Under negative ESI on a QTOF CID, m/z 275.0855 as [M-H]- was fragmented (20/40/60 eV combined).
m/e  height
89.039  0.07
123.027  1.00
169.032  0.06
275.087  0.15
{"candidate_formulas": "C14H16N2O2S (-1.7 ppm), C11H14F2N2O4 (+2.2 ppm), C11H17FN2O3S (-5.9 ppm), C11H14F6O (-7.6 ppm), C11H17ClF4O (+8.6 ppm); 37 CHNOPSFCl formulas within 10 ppm", "formula": "C14H16N2O2S", "fragments": "123.027 C7H7S-", "groups": "amide, thiophene", "smiles": "o1nc(C)c(CNC(=O)c2sccc2C2CC2)c1C"}
